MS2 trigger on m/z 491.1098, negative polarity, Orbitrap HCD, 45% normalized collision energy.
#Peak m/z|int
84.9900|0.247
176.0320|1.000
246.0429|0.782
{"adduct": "[M-H]-", "formula": "C23H20ClF3N4O3", "fragments": "246.0429 C12H9ClN3O-, 84.9900 CF3O-", "groups": "amide; benzene ring; piperidine; trifluoromethyl; aryl chloride", "smiles": "O=C(Nc1ccc(OC(F)(F)F)cc1)C1CCCN(c2ccc(=O)n(-c3cccc(Cl)c3)n2)C1"}
